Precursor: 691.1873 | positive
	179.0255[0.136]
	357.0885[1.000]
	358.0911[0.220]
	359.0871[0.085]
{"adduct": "[2M+Na]+", "neutral_mass": "334.0987", "formula": "C16H18N2O4S", "fragments": "179.0255 C6H8N2NaOS+", "smiles": "COc1ccc(C(CC(=O)O)NC(=O)CCc2nccs2)cc1", "instrument": "Bruker timsTOF Pro 2", "collision_energy": "20/40/60 eV combined", "ccs": "263.4"}
